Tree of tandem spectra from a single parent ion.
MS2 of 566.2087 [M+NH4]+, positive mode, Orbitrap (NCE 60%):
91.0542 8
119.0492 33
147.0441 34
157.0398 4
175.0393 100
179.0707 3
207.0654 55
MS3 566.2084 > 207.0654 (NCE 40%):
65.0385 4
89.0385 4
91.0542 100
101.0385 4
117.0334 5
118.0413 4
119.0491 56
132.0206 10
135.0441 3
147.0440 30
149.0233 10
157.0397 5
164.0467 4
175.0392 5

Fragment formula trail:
C23H36NO15+ -(C12H25NO11)-> C11H11O4+
1. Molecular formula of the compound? C23H32O15
2. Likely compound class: Cinnamic acids and derivatives / Hydroxycinnamic acids and derivatives
3. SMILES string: COc1cc(C=CC(=O)OC2C(O)C(CO)OC2(CO)OC2OC(CO)C(O)C(O)C2O)cc(OC)c1O
4. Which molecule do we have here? Sibiricose A6
